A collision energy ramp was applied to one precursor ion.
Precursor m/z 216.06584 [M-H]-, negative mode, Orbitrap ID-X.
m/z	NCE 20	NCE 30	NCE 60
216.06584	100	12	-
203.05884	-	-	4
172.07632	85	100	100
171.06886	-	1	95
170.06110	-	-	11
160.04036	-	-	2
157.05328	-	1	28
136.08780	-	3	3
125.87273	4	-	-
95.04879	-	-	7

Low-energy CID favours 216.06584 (C12H10NO3-), whereas high-energy CID favours 172.07632 (C11H10NO-).
fragments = 172.07632 C11H10NO-; 171.06886 C11H9NO-; 170.06110 C11H8NO-; 157.05328 C10H7NO-
formula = C12H11NO3
smiles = Cc1cc(C)c2[nH]cc(C(=O)O)c(=O)c2c1
